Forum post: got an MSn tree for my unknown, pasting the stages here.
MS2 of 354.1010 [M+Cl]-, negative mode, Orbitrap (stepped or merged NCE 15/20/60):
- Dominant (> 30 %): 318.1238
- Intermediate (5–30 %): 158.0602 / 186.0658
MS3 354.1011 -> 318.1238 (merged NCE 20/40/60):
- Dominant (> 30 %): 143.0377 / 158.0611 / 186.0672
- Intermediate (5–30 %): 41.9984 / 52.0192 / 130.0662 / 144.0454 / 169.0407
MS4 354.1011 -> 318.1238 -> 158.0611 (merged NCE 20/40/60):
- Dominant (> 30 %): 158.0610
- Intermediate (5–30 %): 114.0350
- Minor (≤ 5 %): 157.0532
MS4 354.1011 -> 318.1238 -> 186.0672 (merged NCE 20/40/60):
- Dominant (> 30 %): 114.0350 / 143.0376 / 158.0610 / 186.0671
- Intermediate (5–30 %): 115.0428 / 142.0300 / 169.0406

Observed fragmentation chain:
C19H17ClN3O2- -(ClH)-> C19H16N3O2- -(C9H8N2O)-> C10H8NO-
C19H17ClN3O2- -(ClH)-> C19H16N3O2- -(C9H8O)-> C10H8N3O-
FORMULA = C19H17N3O2
SMILES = O=C(CCc1ccccc1)NN=Cc1ccc2cccc(O)c2n1
